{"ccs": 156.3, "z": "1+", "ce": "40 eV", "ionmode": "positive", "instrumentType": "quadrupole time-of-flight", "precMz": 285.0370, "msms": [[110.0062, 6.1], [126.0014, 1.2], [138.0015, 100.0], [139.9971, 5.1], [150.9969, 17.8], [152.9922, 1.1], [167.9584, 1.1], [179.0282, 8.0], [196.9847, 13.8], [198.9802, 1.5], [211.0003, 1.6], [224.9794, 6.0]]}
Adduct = [M+H]+
Formula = C11H12N2O3S2
Smiles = CCn1c(SCC(=O)OC)nc2ccsc2c1=O
